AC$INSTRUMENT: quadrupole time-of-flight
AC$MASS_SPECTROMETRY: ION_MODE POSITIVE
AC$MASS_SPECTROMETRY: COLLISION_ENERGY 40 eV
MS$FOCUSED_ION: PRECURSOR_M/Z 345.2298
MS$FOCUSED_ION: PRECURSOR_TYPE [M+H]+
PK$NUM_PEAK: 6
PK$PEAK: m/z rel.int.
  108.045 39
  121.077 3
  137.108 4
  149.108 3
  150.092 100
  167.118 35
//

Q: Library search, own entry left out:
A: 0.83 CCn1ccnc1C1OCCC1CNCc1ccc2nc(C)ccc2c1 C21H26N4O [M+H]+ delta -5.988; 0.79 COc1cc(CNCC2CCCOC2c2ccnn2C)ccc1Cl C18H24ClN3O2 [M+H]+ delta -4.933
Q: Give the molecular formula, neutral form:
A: C19H28N4O2
Q: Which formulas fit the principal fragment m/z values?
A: 167.118 C9H15N2O+; 150.092 C9H12NO+; 137.108 C8H13N2+; 108.045 C6H6NO+
Q: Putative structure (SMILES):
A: O=C(NCC1CCOC1c1ccnn1CC)c1ccn(C(C)C)c1C
Q: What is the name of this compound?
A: N-{[(2R,3S)-2-(1-ethyl-1H-pyrazol-5-yl)oxolan-3-yl]methyl}-2-methyl-1-(propan-2-yl)-1H-pyrrole-3-carboxamide
